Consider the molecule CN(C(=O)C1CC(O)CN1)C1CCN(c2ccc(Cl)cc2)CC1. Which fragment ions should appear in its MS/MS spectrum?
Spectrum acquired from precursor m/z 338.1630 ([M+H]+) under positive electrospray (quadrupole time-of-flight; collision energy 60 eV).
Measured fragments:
s, >30% | 86.061 [C4H8NO+], 68.050 [C4H6N+]
m, 5-30% | 140.027 [C7H7ClN+], 138.011 [C7H5ClN+], 194.073 [C11H13ClN+], 111.001 [C6H4Cl+], 166.043 [C9H9ClN+]
w, <5% | 158.097 [C11H12N+], 179.052, 152.025, 130.066 [C9H8N+], 153.036, 192.056, 131.075 [C9H9N+], 117.059 [C8H7N+]
CCS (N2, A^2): 189.5
